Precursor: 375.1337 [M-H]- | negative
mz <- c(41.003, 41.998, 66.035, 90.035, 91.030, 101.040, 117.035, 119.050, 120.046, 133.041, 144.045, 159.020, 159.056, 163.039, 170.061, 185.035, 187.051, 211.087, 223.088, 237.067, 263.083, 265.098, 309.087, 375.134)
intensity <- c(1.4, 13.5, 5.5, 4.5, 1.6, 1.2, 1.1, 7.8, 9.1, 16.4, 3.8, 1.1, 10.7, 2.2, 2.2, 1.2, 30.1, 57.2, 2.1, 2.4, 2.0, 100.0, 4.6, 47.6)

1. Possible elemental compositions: C15H22F6N2S (+0.5 ppm), C13H26ClFN2O7 (-0.7 ppm), C14H24N4O6S (-1.8 ppm), C22H20N2O4 (-3.5 ppm); 59 CHNOPSFCl formulas within 5 ppm
2. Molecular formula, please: C22H20N2O4
3. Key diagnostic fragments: 41.998 = cyanate
4. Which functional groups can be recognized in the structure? lactone, amide, benzene ring
5. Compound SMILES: O=C(Nc1cccc(NC(=O)C2C3CC4OC(=O)C2C4C3)c1)c1ccccc1
6. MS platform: Orbitrap ID-X, MSn scans merged into one pseudo-MS2
7. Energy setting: NCE 20/40/45/60 merged
